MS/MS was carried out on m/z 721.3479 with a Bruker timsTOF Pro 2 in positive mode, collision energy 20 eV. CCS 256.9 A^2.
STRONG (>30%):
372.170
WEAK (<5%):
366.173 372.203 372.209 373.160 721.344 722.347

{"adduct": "[2M+Na]+", "formula": "C21H23N3O2"}
